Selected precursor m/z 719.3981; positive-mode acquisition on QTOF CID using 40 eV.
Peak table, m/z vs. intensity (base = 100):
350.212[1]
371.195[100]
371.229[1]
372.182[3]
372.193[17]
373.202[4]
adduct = [2M+Na]+
formula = C19H28N2O4
rdbe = 7
